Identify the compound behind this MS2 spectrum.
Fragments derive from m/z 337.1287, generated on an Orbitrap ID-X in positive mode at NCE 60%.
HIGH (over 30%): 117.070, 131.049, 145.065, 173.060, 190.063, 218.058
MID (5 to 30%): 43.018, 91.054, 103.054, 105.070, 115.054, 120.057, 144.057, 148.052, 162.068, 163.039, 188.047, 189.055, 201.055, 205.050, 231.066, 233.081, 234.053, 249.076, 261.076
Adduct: [M+H]+
Neutral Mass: 336.1209
Precursor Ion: C17H21O7+
Fragments: 218.058 C12H10O4+, 190.063 C11H10O3+, 173.060 C11H9O2+
Formula: C17H20O7
Smiles: COCCOCCc1c(C)c2cc(OC)c(O)c(C=O)c2oc1=O
